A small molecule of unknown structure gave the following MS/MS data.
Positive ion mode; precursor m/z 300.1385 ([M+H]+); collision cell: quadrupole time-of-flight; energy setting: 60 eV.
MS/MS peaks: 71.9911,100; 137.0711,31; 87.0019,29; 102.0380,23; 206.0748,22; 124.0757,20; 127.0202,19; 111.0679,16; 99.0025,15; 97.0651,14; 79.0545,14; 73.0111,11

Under [M+H]+, neutral M equals 300.1385 - 1.0073 = 299.1312 Da.
The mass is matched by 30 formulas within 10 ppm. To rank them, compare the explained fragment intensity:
C13H21N3O3S +2.9 ppm, 100%
C11H18FN7S -5.4 ppm, 100%
C8H19F2N7OS -9.2 ppm, 90%
C10H22FN3O4S -0.9 ppm, 66%
C11H26NO4PS -2.6 ppm, 57%
The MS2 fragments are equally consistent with C13H21N3O3S and with C11H18FN7S; C13H21N3O3S is the formula (+2.9 ppm, RDBE 5).
Explained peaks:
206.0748 C10H12N3S+, loss of C3H10O3
124.0757 C7H10NO+, loss of C6H12N2O2S
111.0679 C6H9NO+, loss of C7H13N2O2S
99.0025 C3H3N2S+, loss of C10H19NO3
87.0019 C2H3N2S+, loss of C11H19NO3
Pieces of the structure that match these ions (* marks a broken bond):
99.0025 *Cc1nsc(*)n1
87.0019 *c1nsc(*)n1
The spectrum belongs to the C13H21N3O3S compound CC1CN(c2nc(COC)ns2)CC2(CCCOC2)O1.
